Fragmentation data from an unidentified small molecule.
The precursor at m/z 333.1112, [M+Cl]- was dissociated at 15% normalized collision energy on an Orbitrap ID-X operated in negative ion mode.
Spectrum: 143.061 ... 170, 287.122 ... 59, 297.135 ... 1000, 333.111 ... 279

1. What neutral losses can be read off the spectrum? ClH (hydrogen chloride) to 297.135
2. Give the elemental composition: C16H18N4O2
3. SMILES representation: O=C(NCC(=O)N1CCCC1)Nc1ccc2cnccc2c1
